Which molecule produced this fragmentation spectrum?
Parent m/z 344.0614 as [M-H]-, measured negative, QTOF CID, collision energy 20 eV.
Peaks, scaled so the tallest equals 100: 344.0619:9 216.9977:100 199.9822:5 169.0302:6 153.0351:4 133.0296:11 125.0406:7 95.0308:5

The [M-H]- assignment implies a neutral mass of 344.0614 + 1.0073 = 345.0687 Da.
At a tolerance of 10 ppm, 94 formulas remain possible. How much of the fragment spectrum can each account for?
C10H13ClFN9S -0.1 ppm, 100%
C13H14F2N3O4P -0.9 ppm, 100%
C14H16FNO6S +1.3 ppm, 100%
C9H11F4N5O5 -2.8 ppm, 100%
Fragment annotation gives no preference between C14H16FNO6S and C9H11F4N5O5; C14H16FNO6S is the formula (+1.3 ppm, RDBE 7).
Annotated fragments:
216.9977 C8H6FO4S-, loss of C6H9NO2
199.9822 C7H3FNO3S-, loss of C7H12O3
133.0296 C8H5O2-, loss of C6H10FNO4S
125.0406 C7H6FO-, loss of C7H9NO5S
95.0308 C6H4F-, loss of C8H11NO6S
These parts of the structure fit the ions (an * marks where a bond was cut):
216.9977 *S(=O)(=O)c1cccc(F)c1C(=O)OC
133.0296 *c1cccc(*)c1C(=O)OC
125.0406 *C(=O)c1c(*)cccc1F
95.0308 *c1cccc(F)c1*
Formula C14H16FNO6S - structure COC(=O)c1c(F)cccc1S(=O)(=O)N1CCCC1(C)C(=O)O.
